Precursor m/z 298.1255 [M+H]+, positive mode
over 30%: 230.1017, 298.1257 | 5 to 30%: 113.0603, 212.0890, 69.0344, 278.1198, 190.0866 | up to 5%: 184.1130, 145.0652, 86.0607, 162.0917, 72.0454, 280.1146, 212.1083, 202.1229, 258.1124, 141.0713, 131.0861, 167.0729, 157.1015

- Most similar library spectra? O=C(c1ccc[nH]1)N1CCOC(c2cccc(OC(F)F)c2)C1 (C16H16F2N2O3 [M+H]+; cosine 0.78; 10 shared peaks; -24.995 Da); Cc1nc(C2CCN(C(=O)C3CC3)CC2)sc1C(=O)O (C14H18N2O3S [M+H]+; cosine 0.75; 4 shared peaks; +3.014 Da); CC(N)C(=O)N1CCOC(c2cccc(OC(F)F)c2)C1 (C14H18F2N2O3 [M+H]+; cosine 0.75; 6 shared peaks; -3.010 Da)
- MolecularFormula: C15H17F2NO3
- Can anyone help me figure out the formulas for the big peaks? 278.1198 C15H17FNO3+, 230.1017 C11H14F2NO2+, 212.0890 C11H12F2NO+, 113.0603 C6H9O2+, 69.0344 C4H5O+
- Neutral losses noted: FH (hydrogen fluoride) to 278.1198
- Best-matching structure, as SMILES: C1CC1C(=O)N1CCOC(c2cccc(OC(F)F)c2)C1
- Which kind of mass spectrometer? Bruker timsTOF Pro 2
- CE: 20 eV
- CCS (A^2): 165.5
